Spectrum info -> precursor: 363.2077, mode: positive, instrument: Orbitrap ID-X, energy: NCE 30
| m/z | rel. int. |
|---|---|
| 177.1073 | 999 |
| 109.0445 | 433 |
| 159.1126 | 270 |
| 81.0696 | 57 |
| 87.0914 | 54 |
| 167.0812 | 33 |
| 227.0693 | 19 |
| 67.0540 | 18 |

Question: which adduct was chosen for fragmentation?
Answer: [M+H]+
Question: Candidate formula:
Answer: C20H27FN2O3
Question: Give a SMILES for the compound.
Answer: CC(O)C(=O)N1CCN(C(=O)C2(c3ccc(F)cc3)CCCCC2)CC1
